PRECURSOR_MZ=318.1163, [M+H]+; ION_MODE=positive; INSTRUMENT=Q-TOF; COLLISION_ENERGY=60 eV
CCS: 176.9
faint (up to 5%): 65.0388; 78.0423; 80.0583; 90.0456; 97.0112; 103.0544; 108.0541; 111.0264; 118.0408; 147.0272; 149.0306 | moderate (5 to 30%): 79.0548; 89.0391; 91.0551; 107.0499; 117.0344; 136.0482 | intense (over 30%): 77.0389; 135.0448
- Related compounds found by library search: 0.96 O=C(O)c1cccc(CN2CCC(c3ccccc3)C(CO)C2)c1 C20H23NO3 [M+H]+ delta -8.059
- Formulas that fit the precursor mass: C17H19NO3S (+1.4 ppm), C9H23N3O5S2 (+3.5 ppm), C12H26Cl2NO2P (+3.8 ppm), C11H21F2NO5S (-5.8 ppm), C10H24NO6PS (+8.9 ppm); 49 CHNOPSFCl formulas within 10 ppm
- Elemental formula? C17H19NO3S
- Report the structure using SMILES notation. O=C(O)c1cccc(CN2CC(CO)C(c3ccsc3)C2)c1
